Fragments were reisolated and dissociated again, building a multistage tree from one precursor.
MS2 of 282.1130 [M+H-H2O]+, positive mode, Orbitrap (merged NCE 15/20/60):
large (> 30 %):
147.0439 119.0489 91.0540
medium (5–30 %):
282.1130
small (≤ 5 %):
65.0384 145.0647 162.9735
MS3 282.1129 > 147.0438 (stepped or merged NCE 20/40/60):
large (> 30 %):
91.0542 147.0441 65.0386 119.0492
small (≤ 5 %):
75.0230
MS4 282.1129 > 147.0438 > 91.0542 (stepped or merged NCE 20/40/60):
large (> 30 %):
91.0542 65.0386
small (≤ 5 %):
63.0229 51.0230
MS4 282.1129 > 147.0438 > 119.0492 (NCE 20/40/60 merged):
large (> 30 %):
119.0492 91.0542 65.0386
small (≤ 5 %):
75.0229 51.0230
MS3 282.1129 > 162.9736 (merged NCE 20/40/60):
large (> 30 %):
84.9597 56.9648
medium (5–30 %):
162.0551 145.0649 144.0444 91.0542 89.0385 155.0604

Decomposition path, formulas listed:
C17H16NO3+ -(C8H9NO)-> C9H7O2+ -(C2O2)-> C7H7+
C17H16NO3+ -(C8H9NO)-> C9H7O2+ -(CO)-> C8H7O+
formula: C17H17NO4
smiles: O=C(C=Cc1ccc(O)cc1)NCC(O)c1ccc(O)cc1
name: N-trans-p-Coumaroyloctopamine
main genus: Solanum
